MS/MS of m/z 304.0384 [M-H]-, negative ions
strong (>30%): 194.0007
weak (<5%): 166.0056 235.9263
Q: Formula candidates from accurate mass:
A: C15H12ClNO4 (+0.6 ppm), C13H14ClF2NOS (+1.3 ppm), C13H8FN3O5 (+2.9 ppm), C16H8ClN5 (-3.8 ppm); 30 CHNOPSFCl formulas within 5 ppm
Q: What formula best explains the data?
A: C15H12ClNO4
Q: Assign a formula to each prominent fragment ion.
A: 194.0007 C9H5ClNO2-
Q: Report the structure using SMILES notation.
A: Cc1ccc(Cl)c2c1NC(=O)C2(O)CC(=O)c1ccco1
Q: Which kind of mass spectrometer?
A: Orbitrap ID-X
Q: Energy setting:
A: NCE 15%
